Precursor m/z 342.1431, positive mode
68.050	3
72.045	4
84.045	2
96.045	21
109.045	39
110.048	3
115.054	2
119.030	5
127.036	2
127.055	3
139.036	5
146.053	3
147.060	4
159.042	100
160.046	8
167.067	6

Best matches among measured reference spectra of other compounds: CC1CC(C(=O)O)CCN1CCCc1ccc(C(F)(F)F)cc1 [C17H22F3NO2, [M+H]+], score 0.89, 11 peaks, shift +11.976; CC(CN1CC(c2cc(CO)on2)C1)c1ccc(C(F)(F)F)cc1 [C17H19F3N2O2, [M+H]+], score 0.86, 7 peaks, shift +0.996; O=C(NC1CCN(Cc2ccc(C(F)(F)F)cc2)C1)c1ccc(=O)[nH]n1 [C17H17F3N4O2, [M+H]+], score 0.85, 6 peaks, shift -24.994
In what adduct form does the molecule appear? [M+H]+
What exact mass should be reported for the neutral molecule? 341.1351
Which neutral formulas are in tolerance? C16H18F3N3O2 (+2.1 ppm), C10H20FN5O7 (+3.4 ppm), C14H23N5OS2 (+4.2 ppm), C16H24ClN3OS (+8.7 ppm); 58 CHNOPSFCl formulas within 10 ppm
Formula: C16H18F3N3O2
Enter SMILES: C(=O)(NCc1cc(C)no1)NC(C)Cc1ccc(C(F)(F)F)cc1
MS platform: Bruker timsTOF Pro 2
Energy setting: 60 eV
Collision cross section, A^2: 170.3
